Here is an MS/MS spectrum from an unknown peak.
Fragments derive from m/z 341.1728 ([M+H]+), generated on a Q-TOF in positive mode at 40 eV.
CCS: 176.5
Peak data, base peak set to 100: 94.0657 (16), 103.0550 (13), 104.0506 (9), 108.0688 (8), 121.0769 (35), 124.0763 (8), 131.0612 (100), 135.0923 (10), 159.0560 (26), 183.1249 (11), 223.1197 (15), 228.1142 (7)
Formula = C17H20N6O2
Smiles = COC1CN(C(=O)Cn2cc3ccccc3n2)CC1c1cn(C)nn1
